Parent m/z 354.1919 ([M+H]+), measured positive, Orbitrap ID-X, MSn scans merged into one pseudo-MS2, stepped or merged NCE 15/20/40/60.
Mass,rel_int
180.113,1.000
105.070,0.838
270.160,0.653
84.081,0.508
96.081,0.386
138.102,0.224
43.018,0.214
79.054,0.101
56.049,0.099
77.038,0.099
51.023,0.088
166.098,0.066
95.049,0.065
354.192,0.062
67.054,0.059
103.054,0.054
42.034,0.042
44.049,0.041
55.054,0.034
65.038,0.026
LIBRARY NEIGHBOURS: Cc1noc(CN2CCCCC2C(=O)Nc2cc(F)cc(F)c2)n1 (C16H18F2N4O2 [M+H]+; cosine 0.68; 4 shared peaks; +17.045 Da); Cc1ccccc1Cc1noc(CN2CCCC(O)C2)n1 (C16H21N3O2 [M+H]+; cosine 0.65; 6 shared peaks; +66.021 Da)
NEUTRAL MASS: 353.1852
FORMULA: C19H23N5O2
PRECURSOR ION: C19H24N5O2+
FRAGMENTS: 270.160 C16H20N3O+; 180.113 C9H14N3O+; 138.102 C7H12N3+; 105.070 C8H9+; 96.081 C6H10N+; 84.081 C5H10N+; 79.054 C6H7+; 56.049 C3H6N+
DIAGNOSTIC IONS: 84.081 = tetrahydropyridinium (piperidine type), 77.038 = phenyl
SMILES: Cc1ccc(Cc2noc(CN3CCCCC3c3nc(C)no3)n2)cc1
